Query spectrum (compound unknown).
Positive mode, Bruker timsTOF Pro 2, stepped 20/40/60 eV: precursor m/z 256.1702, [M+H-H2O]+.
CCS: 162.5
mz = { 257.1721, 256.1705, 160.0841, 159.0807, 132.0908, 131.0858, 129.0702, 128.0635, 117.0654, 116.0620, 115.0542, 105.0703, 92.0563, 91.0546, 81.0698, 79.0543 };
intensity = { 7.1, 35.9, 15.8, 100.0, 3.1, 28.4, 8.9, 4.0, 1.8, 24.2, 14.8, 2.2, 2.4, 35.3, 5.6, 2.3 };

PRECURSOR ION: C17H22NO+
DIAGNOSTIC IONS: 91.0546 = benzyl/tropylium
FORMULA: C17H23NO2
RDBE: 7
SMILES: Cc1ccc(C(=O)NCC(CO)C2CC2)c2c1CCC2
